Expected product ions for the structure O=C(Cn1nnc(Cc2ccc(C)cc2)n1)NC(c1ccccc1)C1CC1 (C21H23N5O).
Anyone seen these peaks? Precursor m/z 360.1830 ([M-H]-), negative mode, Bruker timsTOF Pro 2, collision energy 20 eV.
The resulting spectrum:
360.183; 100 (C21H22N5O-)
201.103; 66
187.099; 29 (C10H11N4-)
317.165; 15
173.083; 10 (C9H9N4-)
172.076; 9 (C11H10NO-)
317.174; 3
Collision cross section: 190.8
